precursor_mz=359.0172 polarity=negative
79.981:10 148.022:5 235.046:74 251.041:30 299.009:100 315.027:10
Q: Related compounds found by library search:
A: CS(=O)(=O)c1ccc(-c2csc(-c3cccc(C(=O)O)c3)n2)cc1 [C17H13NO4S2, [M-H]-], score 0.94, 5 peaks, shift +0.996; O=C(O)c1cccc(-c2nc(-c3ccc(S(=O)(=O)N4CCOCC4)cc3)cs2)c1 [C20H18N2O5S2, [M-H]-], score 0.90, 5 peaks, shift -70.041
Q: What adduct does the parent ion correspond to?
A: [M-H]-
Q: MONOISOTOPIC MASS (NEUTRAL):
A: 360.0238
Q: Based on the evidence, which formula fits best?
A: C16H12N2O4S2
Q: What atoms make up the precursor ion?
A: C16H11N2O4S2-
Q: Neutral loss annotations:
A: CO2 (carbon dioxide) to 315.027
Q: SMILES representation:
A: OC(=O)c1cccc(-c2nc(-c3ccc(S(N)(=O)=O)cc3)cs2)c1
Q: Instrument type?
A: Bruker timsTOF Pro 2
Q: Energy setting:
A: 40 eV
Q: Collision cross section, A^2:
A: 196.2
